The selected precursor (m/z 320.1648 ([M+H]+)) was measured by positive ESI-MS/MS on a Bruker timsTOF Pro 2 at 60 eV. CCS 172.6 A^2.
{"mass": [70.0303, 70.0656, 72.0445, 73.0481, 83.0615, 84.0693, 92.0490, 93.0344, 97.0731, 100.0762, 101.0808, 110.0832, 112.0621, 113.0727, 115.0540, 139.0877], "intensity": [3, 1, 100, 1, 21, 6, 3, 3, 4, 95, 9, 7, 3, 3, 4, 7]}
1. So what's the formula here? C13H25N3O4S
2. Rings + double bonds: 3
3. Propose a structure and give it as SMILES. CCN(CC)C(=O)NC1CS(=O)(=O)CC1N1CCOCC1
